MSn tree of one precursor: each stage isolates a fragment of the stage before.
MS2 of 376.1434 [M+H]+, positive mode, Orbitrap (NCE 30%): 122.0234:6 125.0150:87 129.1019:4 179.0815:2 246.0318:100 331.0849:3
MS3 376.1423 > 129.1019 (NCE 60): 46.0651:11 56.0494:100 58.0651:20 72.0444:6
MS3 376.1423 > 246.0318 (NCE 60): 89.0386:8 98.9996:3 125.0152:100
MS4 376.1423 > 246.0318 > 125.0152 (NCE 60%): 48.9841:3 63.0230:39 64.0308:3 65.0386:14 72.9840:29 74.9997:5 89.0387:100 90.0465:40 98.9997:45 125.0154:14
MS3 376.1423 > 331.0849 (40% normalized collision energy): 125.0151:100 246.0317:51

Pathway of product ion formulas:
C19H23ClN3O3+ -(C13H10ClNO2)-> C6H13N2O+
C19H23ClN3O3+ -(C6H14N2O)-> C13H9ClNO2+ -(C6H3NO2)-> C7H6Cl+
C19H23ClN3O3+ -(C2H7N)-> C17H16ClN2O3+
Anyone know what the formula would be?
C19H22ClN3O3
Can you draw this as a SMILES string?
CCN(CC(=O)N(C)C)C(=O)c1ccc(=O)n(Cc2ccccc2Cl)c1
